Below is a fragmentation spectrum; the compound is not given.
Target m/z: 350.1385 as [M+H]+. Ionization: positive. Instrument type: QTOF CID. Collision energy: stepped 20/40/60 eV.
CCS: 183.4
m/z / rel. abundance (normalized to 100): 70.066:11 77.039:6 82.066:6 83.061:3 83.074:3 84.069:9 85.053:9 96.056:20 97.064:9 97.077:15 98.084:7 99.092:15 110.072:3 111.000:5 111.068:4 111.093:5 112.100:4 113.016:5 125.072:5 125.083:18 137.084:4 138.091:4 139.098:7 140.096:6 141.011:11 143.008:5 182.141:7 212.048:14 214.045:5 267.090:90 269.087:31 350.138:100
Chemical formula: C16H20ClN5O2. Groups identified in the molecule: amide, tertiary amine, benzene ring, piperazine, aryl chloride. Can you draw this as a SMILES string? Cc1nc(CN2CCN(C(=O)COc3ccccc3Cl)CC2)n[nH]1.
